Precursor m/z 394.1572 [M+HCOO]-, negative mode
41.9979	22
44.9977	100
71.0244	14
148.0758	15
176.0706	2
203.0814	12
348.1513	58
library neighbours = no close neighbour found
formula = C18H21F2N3O2
neutral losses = CH2O2 (formic acid from the adduct) to 348.1513
diagnostic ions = 41.9979 = cyanate
rdbe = 9
smiles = O=C(CCc1ccccc1)NCc1nc(C2CCC(F)(F)CC2)no1
instrument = Orbitrap ID-X
collision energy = NCE 15/20/60 merged
